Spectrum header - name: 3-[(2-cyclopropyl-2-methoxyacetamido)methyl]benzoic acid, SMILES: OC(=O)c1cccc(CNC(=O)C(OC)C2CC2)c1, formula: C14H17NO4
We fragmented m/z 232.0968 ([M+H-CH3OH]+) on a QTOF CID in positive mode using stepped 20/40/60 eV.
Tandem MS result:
- Less abundant (5–30 %): 77.0388,79.0545,89.0388,91.0545,107.0496
- Abundant (> 30 %): 135.0448,232.0971
